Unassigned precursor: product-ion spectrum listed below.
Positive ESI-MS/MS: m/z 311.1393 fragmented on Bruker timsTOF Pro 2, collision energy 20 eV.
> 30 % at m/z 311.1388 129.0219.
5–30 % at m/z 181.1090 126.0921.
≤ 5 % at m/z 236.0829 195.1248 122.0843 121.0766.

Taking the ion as [M+H]+, the neutral mass is 311.1393 - 1.0073 = 310.1320 Da.
Of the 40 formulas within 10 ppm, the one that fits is C13H19ClN6O (+3.7 ppm, RDBE 7).
Main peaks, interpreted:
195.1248 C9H15N4O+, loss of C4H5ClN2
181.1090 C8H13N4O+, loss of C5H7ClN2
129.0219 C5H6ClN2+, loss of C8H14N4O
122.0843 C7H10N2+, loss of C6H10ClN4O
Product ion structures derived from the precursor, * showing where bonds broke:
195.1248 *CN1CC(OC)C(c2cn(C)nn2)C1
181.1090 *N1CC(OC)C(c2cn(C)nn2)C1
129.0219 *Cc1c(Cl)cnn1C
Formula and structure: C13H19ClN6O; COC1CN(Cc2c(Cl)cnn2C)CC1c1cn(C)nn1
